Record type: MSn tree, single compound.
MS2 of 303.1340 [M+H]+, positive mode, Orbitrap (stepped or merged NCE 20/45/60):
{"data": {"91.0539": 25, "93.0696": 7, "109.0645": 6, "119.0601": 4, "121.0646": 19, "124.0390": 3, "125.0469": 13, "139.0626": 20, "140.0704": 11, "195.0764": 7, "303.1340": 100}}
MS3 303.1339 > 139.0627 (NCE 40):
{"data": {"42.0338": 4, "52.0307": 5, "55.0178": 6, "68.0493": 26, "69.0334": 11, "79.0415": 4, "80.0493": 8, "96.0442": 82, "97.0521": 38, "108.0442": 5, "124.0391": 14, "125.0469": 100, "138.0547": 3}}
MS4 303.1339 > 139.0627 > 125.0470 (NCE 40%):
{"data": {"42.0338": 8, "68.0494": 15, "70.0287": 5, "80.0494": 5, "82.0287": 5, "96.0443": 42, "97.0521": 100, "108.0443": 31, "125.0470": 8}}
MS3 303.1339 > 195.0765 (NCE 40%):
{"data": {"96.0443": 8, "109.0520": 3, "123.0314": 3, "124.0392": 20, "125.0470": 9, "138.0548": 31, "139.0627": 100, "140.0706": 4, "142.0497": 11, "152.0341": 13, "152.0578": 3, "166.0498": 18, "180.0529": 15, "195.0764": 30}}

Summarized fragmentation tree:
C16H19N2O4+ -(C9H10NO2)-> C7H9NO2+ -(CH2)-> C6H7NO2+
C16H19N2O4+ -(C7H8O)-> C9H11N2O3+
{"formula": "C16H18N2O4", "smiles": "COc1ccccc1CNC(=O)c1cc(=O)c(OC)cn1C"}
